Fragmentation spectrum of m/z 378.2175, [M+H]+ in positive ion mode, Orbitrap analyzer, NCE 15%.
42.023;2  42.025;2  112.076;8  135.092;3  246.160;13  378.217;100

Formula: C23H27N3O2
Precursor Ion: C23H28N3O2+
Fragments: 246.160 C14H20N3O+; 112.076 C6H10NO+
Groups: amide, benzene ring, pyridine, piperidine
Smiles: O=C(NC1CC1c1cccnc1)C1CCN(C(=O)CCc2ccccc2)CC1
